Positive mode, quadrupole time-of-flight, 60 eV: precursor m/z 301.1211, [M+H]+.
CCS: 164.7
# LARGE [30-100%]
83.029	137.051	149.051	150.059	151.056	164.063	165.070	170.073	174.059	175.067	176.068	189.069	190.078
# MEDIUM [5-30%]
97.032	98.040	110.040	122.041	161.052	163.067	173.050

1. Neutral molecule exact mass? 300.1135
2. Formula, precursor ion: C14H14FN6O+
3. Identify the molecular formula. C14H13FN6O
4. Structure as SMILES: Fc1ccc(NCc2ccon2)cc1-n1nnnc1C1CC1
